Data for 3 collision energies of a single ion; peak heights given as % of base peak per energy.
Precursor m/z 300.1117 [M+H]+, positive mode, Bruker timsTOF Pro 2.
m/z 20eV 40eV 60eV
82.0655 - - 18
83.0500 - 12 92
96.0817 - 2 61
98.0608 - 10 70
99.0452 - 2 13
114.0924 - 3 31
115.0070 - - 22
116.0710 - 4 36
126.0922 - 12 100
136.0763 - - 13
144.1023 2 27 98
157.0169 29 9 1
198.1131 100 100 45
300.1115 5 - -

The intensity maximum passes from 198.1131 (C10H16NO3+) at low energy to 126.0922 (C7H12NO+) at high energy.
fragments: 198.1131 C10H16NO3+; 157.0169 C6H6ClN2O+; 144.1023 C7H14NO2+; 136.0763 C8H10NO+; 126.0922 C7H12NO+; 116.0710 C5H10NO2+; 115.0070 C4H4ClN2+; 114.0924 C6H12NO+
formula: C13H18ClN3O3
smiles: O=C(CCn1cc(Cl)cn1)N1CCOCC12CCOC2
